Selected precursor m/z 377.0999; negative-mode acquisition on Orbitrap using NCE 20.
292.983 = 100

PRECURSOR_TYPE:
[M+Cl]-
Neutral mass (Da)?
342.1304
Identify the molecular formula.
C15H17F3N4O2
Substructures:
amide, pyrazole, trifluoromethyl
Annotation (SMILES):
C1CCCc2c1c(C(F)(F)F)nn2CC(=O)NCc1cc(C)no1
Name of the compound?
N-[(3-methyl-1,2-oxazol-5-yl)methyl]-2-[3-(trifluoromethyl)-4,5,6,7-tetrahydro-1H-indazol-1-yl]acetamide
